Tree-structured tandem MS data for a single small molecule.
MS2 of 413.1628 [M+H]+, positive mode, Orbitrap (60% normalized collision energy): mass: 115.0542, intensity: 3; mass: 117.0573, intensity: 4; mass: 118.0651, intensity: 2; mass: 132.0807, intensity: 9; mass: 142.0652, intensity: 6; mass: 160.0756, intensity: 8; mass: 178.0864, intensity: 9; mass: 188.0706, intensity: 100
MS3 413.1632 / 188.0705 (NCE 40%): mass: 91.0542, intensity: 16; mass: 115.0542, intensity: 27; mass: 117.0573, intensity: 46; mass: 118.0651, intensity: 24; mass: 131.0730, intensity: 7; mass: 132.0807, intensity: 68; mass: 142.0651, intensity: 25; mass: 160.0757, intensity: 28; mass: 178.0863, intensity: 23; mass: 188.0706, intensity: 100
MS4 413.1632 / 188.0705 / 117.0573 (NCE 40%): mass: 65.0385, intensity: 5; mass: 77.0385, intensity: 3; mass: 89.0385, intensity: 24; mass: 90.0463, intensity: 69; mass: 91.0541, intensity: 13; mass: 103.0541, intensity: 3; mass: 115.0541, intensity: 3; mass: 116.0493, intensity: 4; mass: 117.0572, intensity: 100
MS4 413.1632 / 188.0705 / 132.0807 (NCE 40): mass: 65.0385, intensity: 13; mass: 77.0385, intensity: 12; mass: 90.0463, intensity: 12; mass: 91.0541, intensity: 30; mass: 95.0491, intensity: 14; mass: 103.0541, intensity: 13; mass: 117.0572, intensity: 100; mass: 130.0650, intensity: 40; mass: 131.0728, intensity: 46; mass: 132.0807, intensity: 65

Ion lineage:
C23H26ClN2O3+, minus C12H16ClNO gives C11H10NO2+, minus C3H3O2 gives C8H7N+
C23H26ClN2O3+, minus C12H16ClNO gives C11H10NO2+, minus C2O2 gives C9H10N+
Question: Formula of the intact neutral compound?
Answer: C23H25ClN2O3
Question: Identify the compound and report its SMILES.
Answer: CN1C(=O)CCc2cc(C(=O)NCC3(c4ccc(Cl)cc4)CCOCC3)ccc21
